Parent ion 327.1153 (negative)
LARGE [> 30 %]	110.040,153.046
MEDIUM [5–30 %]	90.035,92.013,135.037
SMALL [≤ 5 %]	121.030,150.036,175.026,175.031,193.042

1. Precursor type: [M-H]-
2. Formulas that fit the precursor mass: C18H17FN2O3 (+0.8 ppm), C20H21ClO2 (-1.3 ppm), C16H19F3N2S (+1.4 ppm), C10H24N4O4S2 (-4.0 ppm), C12H22ClFN2O5 (+7.5 ppm); 59 CHNOPSFCl formulas within 10 ppm
3. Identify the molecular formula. C18H17FN2O3
4. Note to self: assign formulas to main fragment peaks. 193.042 C9H6FN2O2-, 175.031 C9H4FN2O-, 135.037 C7H4FN2-, 110.040 C6H5FN-, 90.035 C6H4N-
5. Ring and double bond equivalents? 11
6. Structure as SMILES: NC(=O)c1ccc(NC(=O)CC2OCCc3ccccc32)cc1F
7. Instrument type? Bruker timsTOF Pro 2
8. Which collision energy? 60 eV
9. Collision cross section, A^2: 200.2
